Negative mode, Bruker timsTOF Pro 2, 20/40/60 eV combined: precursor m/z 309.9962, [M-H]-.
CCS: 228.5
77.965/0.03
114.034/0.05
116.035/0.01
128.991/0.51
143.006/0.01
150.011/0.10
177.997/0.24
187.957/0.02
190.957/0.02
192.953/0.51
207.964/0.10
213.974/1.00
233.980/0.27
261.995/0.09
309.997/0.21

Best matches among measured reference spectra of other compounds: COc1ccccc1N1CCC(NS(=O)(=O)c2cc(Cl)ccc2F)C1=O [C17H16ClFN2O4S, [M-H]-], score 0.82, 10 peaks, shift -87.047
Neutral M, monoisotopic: 311.0030
Elemental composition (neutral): C10H11ClFNO5S
Fragment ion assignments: 233.980 C8H6ClFNO2S-, 213.974 C8H5ClNO2S-, 207.964 C6H4ClFNO2S-, 192.953 C6H3ClFO2S-, 128.991 C6H3ClF-
Report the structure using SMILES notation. COCC(NS(=O)(=O)c1cccc(Cl)c1F)C(=O)O
Which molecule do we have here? 2-(3-chloro-2-fluorobenzenesulfonamido)-3-methoxypropanoic acid
